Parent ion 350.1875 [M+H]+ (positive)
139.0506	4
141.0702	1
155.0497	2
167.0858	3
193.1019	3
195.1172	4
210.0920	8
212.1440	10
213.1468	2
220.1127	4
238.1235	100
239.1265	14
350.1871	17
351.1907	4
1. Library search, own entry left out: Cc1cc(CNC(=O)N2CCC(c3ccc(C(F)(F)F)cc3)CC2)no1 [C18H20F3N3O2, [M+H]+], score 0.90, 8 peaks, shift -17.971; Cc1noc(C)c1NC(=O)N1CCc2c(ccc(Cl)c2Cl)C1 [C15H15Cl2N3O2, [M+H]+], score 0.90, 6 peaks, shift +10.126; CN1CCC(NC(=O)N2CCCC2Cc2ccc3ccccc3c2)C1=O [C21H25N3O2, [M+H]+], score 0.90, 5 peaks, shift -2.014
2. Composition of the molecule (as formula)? C21H23N3O2
3. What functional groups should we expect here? urea, benzene ring, piperidine
4. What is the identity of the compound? N-[(5-methyl-1,2-oxazol-3-yl)methyl]-4-(naphthalen-1-yl)piperidine-1-carboxamide
5. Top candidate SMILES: Cc1cc(CNC(=O)N2CCC(c3cccc4ccccc34)CC2)no1
6. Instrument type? Bruker timsTOF Pro 2
7. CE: 20 eV
8. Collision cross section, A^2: 193.1
